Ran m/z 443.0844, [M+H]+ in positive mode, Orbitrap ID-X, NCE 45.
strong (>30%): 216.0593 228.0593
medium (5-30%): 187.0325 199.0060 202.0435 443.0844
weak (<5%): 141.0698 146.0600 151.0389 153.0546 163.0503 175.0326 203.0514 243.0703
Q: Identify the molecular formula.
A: C20H18N4O4S2
Q: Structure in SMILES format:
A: Cc1nn2c(CNS(=O)(=O)c3ccc4c(c3)OCCO4)c(-c3ccccc3)nc2s1
Q: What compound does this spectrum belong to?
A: N-({2-METHYL-6-PHENYLIMIDAZO[2,1-B][1,3,4]THIADIAZOL-5-YL}METHYL)-2,3-DIHYDRO-1,4-BENZODIOXINE-6-SULFONAMIDE
